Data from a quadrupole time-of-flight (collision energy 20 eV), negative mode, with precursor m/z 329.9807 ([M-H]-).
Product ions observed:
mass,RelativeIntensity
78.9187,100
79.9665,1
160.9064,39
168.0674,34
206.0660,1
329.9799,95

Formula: C12H14BrNO3S
Smiles: CC1CCCN(C(=O)c2sccc2Br)C1C(=O)O
